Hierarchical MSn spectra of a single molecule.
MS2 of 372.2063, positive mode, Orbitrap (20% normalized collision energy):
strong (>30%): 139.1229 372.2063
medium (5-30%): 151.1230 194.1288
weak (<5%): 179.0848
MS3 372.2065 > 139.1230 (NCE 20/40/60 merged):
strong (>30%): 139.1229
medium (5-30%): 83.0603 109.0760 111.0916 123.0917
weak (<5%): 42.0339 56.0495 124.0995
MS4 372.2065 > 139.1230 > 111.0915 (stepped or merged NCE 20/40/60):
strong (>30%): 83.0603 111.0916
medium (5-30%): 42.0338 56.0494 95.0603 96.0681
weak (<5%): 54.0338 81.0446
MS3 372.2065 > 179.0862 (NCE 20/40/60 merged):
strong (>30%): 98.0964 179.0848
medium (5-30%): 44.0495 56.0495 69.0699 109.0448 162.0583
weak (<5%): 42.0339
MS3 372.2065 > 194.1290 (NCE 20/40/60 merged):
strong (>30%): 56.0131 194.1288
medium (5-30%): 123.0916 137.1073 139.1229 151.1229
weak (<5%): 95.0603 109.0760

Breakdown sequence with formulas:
C16H30N5O3S+ -(C8H15N3O3S)-> C8H15N2+ -(C2H4)-> C6H11N2+
C16H30N5O3S+ -(C6H14N2O2S)-> C10H16N3O+
1. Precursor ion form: [M+H]+
2. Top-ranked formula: C16H29N5O3S
3. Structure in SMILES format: n1(C)nc(CC)c(CNC(=O)N2CCC(CS(N)(=O)=O)CC2)c1CC
